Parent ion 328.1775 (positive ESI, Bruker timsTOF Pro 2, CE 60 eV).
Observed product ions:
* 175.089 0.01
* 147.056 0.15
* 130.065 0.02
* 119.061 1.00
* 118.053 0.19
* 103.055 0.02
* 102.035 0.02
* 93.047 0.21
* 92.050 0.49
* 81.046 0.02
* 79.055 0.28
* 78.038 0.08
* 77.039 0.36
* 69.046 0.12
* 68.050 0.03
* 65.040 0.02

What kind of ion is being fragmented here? [M+H]+. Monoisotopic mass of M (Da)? 327.1695. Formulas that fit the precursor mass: C14H30FNO2S2 (+0.1 ppm), C9H23ClFN9O (+1.3 ppm), C17H21N5O2 (+2.1 ppm), C13H29NO6S (-4.1 ppm); 30 CHNOPSFCl formulas within 10 ppm. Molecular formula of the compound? C17H21N5O2. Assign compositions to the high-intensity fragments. 119.061 C7H7N2+; 93.047 C5H5N2+; 92.050 C6H6N+; 79.055 C6H7+; 77.039 C6H5+. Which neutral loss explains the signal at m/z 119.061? C10H15N3O2. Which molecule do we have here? rac-2-cyclopropyl-N-[(1R,2R)-2-hydroxy-4-[(1H-pyrazol-1-yl)methyl]cyclopentyl]pyrimidine-5-carboxamide. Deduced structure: O=C(NC1CC(Cn2cccn2)CC1O)c1cnc(C2CC2)nc1.
